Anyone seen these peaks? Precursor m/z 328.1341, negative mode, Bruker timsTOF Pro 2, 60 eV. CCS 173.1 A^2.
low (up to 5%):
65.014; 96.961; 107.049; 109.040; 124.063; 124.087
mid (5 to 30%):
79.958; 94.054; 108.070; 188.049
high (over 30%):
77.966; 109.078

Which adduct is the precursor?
[M-H]-
Formula:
C14H23N3O4S
Deduced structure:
CC(C)c1nc(S(=O)(=O)NC2CCCCCC2C(=O)O)c[nH]1
Name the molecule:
rac-(1R,2S)-2-[2-(propan-2-yl)-1H-imidazole-4-sulfonamido]cycloheptane-1-carboxylic acid
